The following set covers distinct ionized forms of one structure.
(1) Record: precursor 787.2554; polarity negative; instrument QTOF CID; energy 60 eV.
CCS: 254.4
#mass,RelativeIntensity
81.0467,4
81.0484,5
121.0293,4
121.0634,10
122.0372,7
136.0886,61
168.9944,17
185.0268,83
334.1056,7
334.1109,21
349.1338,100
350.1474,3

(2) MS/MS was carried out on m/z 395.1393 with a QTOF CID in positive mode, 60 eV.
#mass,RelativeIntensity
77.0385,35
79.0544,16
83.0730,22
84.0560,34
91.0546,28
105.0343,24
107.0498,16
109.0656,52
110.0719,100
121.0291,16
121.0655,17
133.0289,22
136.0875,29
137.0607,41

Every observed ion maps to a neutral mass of 394.1313 from 787.2554 as [2M-H]-, 394.1320 from 395.1393 as [M+H]+.
1. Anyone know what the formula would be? C17H22N4O5S
2. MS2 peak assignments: from the [2M-H]- precursor, 349.1338 C16H21N4O3S-; 136.0886 C7H10N3-; 121.0293 C7H5O2-; 81.0467 C4H5N2-
3. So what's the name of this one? 2-(2-methoxy-5-{[3-(4-methyl-4H-1,2,4-triazol-3-yl)piperidin-1-yl]sulfonyl}phenyl)acetic acid
4. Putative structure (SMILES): COc1ccc(S(=O)(=O)N2CCCC(c3nncn3C)C2)cc1CC(=O)O
